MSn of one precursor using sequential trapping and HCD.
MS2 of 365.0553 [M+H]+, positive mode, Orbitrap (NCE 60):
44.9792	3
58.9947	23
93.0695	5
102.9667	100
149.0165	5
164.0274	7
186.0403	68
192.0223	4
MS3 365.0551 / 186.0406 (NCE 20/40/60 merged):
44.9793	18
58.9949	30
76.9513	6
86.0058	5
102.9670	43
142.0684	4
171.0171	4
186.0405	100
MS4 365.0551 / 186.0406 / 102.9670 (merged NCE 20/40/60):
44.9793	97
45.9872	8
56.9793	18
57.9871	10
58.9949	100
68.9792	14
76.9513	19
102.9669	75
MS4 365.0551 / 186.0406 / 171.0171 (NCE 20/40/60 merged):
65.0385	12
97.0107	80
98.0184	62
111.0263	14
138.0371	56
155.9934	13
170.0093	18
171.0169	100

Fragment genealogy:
C15H17N4OS3+, minus C7H5N3OS gives C8H12NS2+, minus CH3 gives C7H9NS2+
Molecular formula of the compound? C15H16N4OS3. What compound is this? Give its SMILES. c1ccc(NC(=O)CSc2nc(C(C)(C)C)cs2)c2nsnc12.
